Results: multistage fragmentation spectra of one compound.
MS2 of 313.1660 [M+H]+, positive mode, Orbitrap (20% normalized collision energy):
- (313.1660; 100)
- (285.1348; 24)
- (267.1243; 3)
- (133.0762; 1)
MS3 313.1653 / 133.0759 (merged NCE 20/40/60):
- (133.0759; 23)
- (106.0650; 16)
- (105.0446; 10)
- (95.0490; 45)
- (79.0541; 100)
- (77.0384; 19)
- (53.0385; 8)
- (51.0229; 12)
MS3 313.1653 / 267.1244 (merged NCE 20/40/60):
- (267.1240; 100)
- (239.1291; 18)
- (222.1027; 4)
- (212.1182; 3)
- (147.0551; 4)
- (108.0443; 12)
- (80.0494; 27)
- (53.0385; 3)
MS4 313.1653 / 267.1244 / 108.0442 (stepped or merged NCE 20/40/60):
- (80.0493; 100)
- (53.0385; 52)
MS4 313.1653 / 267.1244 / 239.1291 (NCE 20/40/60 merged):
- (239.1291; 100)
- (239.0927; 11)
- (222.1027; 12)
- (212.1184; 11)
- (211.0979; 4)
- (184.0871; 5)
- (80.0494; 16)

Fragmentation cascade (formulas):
C17H21N4O2+, minus C9H12N2O2 gives C8H9N2+
C17H21N4O2+, minus C2H6O gives C15H15N4O+, minus C9H9N3 gives C6H6NO+
C17H21N4O2+, minus C2H6O gives C15H15N4O+, minus CO gives C14H15N4+
{"formula": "C17H20N4O2", "smiles": "CCOc1cc(CNC(=O)c2ncnc3c2CCCC3)ccn1"}
